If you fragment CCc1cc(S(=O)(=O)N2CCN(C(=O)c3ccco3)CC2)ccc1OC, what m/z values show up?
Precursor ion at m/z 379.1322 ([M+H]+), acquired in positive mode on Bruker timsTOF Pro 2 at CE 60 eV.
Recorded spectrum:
# low abundance [up to 5%]
65.0389	102.0466 [C8H6+]	107.0495 [C7H7O+]
# less abundant [5 to 30%]
68.0499 [C4H6N+]	83.0606 [C4H7N2+]	84.0683 [C4H8N2+]	105.0335 [C7H5O+]	108.0567 [C7H8O+]	115.0547 [C9H7+]	119.0498 [C8H7O+]	123.0808 [C8H11O+]	135.0809 [C9H11O+]	151.0758 [C9H11O2+]
# abundant [over 30%]
77.0390 [C6H5+]	79.0545 [C6H7+]	91.0545 [C7H7+]	95.0131 [C5H3O2+]	103.0546 [C8H7+]	105.0701 [C8H9+]	120.0575 [C8H8O+]
Ion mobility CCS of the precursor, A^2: 190.0
